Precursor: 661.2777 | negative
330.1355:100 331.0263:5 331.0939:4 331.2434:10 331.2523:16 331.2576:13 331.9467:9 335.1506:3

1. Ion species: [2M-H]-
2. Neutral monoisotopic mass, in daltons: 331.1433
3. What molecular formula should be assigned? C19H17N5O
4. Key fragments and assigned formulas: 330.1355 C19H16N5O-
5. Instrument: Bruker timsTOF Pro 2
6. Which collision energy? 40 eV
7. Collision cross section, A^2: 260.9
